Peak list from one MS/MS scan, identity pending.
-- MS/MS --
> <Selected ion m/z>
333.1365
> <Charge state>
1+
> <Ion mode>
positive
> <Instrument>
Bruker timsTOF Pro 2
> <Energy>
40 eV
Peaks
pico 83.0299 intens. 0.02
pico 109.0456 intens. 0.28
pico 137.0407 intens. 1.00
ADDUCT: [M+H]+
PRECURSOR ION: C16H18FN4O3+
FRAGMENTS: 137.0407 C8H6FO+; 109.0456 C7H6F+
FORMULA: C16H17FN4O3
GROUPS: amide, benzene ring, pyrrolidine, aryl fluoride
SMILES: Cc1cc(F)ccc1C(=O)N1CC2COCC2(c2nnc(N)o2)C1
